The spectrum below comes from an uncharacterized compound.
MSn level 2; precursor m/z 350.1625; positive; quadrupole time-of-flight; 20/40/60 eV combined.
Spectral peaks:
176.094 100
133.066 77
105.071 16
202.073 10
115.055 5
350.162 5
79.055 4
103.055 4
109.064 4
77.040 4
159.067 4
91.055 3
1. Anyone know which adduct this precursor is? [M+H]+
2. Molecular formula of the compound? C19H19N5O2
3. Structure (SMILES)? Cc1ccc(-n2nccc2NC(=O)CC2OCCc3ccccc32)nn1
